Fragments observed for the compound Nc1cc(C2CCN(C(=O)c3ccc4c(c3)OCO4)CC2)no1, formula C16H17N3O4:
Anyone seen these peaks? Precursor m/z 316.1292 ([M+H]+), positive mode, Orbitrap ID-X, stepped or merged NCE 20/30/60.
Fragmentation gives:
65.0383 52 C5H5+
121.0281 51 C7H5O2+
139.0388 44
149.0231 999 C8H5O3+
151.0863 29 C8H11N2O+
316.1292 135 C16H18N3O4+
